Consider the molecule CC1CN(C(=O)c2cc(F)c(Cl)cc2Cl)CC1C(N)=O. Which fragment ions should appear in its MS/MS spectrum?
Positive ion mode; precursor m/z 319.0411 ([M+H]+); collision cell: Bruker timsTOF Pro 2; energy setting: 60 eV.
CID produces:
107.9773	31
126.9752	54
127.9835	139
142.9459	142
162.9521	999
190.9518	754
191.9506	23
Ion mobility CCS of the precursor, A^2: 165.8
